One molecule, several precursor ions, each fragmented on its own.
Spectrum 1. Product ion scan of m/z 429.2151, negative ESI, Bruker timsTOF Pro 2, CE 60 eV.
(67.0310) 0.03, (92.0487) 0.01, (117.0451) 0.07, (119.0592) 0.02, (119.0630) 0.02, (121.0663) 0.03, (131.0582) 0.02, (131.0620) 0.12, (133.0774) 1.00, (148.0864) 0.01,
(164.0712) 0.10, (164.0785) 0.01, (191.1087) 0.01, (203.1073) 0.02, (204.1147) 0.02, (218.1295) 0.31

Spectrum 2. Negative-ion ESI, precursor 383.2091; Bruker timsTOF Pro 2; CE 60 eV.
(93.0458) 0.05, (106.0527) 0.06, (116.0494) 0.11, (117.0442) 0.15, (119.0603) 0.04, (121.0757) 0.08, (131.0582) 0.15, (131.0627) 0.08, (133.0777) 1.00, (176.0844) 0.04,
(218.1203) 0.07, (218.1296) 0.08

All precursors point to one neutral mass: 384.2169 from 429.2151 as [M+HCOO]-; 384.2164 from 383.2091 as [M-H]-.
1. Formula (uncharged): C21H28N4O3
2. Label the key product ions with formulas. from the [M-H]- precursor, 133.0777 C8H9N2-; 131.0627 C8H7N2-; 121.0757 C7H9N2-; 117.0442 C7H5N2-; 116.0494 C8H6N-
3. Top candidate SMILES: COCc1ccc(C(=O)NCC2CCn3ncc(C(=O)NC(C)C)c3C2)cc1
